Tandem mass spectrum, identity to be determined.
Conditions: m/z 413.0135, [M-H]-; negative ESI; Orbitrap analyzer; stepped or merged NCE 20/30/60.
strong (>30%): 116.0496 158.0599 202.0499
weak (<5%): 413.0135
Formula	C19H15BrN2O4
Smiles	CC(=O)c1cc(C(=O)OCC(=O)Nc2cccc(Br)c2)c2ccccn12
